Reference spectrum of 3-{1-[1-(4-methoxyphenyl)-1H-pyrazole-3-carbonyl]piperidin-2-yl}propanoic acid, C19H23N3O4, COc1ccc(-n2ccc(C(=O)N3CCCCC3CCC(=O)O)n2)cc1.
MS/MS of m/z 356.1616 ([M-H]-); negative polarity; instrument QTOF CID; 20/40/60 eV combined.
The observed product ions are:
mz,intensity,formula
158.0495,100,C9H6N2O-
107.0366,99,
158.0447,89,
356.1566,75,
324.1394,30,C18H18N3O3-
173.0715,21,C10H9N2O-
CCS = 196.2
